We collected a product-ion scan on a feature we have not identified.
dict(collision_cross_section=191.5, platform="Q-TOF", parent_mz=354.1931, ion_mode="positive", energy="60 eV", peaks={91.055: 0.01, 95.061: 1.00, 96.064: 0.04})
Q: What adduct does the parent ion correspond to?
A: [M+H]+
Q: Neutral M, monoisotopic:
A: 353.1852
Q: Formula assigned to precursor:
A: C19H24N5O2+
Q: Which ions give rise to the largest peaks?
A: 95.061 C5H7N2+
Q: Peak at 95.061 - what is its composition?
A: C5H7N2+
Q: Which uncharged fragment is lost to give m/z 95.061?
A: C14H17N3O2
Q: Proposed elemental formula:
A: C19H23N5O2
Q: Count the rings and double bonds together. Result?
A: 11
Q: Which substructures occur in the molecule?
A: alcohol, tertiary amine, benzene ring, pyrrolidine, pyrazole
Q: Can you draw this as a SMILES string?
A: Cn1cc(CN2CC(O)C(Oc3cnn(Cc4ccccc4)c3)C2)cn1
